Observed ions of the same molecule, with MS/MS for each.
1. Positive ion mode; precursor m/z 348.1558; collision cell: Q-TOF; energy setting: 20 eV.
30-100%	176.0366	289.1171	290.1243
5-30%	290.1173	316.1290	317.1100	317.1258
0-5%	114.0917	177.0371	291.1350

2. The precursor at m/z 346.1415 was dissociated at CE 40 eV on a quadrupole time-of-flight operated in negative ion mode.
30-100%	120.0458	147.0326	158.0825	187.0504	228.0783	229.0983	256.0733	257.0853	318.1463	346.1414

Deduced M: 347.1485 from 348.1558 as [M+H]+, 347.1488 from 346.1415 as [M-H]-.
formula: C17H21N3O5
fragments: from the [M-H]- precursor, 256.0733 C13H10N3O3-, 229.0983 C13H13N2O2-, 228.0783 C12H10N3O2-, 147.0326 C8H5NO2-, 120.0458 C7H6NO-
smiles: CNC(=O)C1(COC)CCCN1C(=O)c1ccc2c(c1)OCC(=O)N2
name: 2-(methoxymethyl)-N-methyl-1-(3-oxo-3,4-dihydro-2H-1,4-benzoxazine-7-carbonyl)pyrrolidine-2-carboxamide
